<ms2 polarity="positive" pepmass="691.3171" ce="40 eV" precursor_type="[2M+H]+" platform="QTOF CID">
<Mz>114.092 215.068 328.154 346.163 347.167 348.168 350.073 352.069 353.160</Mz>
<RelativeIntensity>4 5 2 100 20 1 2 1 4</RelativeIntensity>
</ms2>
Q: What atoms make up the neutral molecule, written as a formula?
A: C17H22F3NO3
Q: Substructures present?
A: amide, alcohol, methoxy, benzene ring, pyrrolidine, trifluoromethyl
Q: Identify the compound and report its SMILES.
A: COC1CC(CO)N(C(=O)c2ccc(C(C)(C)C(F)(F)F)cc2)C1
